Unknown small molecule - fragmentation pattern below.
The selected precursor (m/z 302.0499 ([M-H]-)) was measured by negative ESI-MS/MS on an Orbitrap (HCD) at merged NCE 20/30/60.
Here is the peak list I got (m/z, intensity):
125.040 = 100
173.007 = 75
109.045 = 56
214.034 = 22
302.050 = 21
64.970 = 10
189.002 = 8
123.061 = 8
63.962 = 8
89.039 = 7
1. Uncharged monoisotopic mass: 303.0577
2. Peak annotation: 214.034 C9H9FNO2S-; 109.045 C7H6F-; 89.039 C7H5-; 64.970 HO2S-; 63.962 O2S-
3. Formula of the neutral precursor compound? C12H14FNO5S
4. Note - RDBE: 6
5. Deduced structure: Cc1cc(F)cc(S(=O)(=O)N2CCOCC2C(=O)O)c1
